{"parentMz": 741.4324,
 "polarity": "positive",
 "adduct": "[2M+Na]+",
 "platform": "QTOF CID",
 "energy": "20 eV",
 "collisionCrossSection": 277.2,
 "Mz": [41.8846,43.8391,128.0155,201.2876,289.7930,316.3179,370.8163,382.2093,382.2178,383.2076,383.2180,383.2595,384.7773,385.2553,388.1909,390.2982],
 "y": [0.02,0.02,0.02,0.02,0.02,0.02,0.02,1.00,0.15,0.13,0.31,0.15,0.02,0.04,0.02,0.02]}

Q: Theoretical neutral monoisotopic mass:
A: 359.2209
Q: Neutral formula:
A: C20H29N3O3
Q: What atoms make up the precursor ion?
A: C40H58N6NaO6+
Q: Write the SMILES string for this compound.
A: CC(C)CC1CC(NC(=O)Nc2cccc(C(=O)NC3CC3)c2)CCO1
